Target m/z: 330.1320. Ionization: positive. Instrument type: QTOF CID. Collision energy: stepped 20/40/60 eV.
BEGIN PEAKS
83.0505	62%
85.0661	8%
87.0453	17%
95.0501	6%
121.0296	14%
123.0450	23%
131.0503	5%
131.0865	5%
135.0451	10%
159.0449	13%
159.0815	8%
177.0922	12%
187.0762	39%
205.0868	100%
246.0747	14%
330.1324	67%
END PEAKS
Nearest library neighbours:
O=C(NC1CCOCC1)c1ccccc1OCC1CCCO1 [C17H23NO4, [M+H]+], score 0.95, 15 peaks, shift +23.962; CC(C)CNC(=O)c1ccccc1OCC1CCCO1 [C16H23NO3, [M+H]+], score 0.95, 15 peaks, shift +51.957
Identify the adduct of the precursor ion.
[M+H]+
Chemical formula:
C16H18F3NO3
Which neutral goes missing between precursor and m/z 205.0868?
C4H6F3N
Assigned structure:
c1cccc(C(=O)N2CC(C(F)(F)F)C2)c1OCC1CCCO1
